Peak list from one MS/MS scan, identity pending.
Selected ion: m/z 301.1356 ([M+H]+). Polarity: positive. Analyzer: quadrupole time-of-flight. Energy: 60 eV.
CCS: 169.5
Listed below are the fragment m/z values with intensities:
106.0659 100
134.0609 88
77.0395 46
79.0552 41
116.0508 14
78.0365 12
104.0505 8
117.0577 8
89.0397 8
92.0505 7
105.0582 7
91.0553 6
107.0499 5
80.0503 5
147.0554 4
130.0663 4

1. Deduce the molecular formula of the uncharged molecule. C17H17FN2O2
2. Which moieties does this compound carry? amide; tertiary amine; benzene ring; aryl fluoride
3. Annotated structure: NC(=O)c1cccc(CN2CCOc3cccc(F)c3C2)c1
